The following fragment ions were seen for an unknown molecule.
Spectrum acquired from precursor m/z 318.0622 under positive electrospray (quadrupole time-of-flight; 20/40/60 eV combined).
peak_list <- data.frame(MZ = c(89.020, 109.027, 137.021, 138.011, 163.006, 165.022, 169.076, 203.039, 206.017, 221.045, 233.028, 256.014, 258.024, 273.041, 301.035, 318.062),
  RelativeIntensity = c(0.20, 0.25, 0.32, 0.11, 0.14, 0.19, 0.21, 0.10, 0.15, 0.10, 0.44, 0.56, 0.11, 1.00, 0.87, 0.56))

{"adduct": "[M+H]+", "formula": "C13H11ClF3N3O", "name": "(3S,4S)-1-(5-chloro-2-cyanophenyl)-4-(trifluoromethyl)pyrrolidine-3-carboxamide", "smiles": "N#Cc1ccc(Cl)cc1N1CC(C(N)=O)C(C(F)(F)F)C1"}
